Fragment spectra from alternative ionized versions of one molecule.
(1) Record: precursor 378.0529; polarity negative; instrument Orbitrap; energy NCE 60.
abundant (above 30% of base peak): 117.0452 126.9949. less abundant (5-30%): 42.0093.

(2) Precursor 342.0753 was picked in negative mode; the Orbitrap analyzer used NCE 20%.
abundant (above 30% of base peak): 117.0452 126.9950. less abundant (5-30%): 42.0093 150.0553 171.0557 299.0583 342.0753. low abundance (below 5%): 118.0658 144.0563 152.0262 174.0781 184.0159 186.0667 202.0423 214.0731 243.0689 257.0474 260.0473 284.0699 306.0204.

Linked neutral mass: 343.0835 from 378.0529 as [M+Cl]-, 343.0826 from 342.0753 as [M-H]-
Anyone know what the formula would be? C16H14ClN5O2
Annotate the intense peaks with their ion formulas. from the [M+Cl]- precursor, 126.9949 C6H4ClO-
Assigned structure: O=C(COc1ccc(Cl)cc1)NCc1nnnn1-c1ccccc1
